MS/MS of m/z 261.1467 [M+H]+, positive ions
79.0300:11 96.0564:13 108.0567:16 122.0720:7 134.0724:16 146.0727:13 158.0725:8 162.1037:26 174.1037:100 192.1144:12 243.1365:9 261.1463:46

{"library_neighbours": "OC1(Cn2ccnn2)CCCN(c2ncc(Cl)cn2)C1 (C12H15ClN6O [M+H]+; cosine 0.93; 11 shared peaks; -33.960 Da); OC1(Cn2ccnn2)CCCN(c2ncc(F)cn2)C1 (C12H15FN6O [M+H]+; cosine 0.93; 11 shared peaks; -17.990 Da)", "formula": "C12H16N6O", "groups": "alcohol, piperidine, pyrimidine", "smiles": "OC1(Cn2ccnn2)CCCN(c2ncccn2)C1", "instrument": "Bruker timsTOF Pro 2", "collision_energy": "stepped 20/40/60 eV", "ccs": "151.4"}
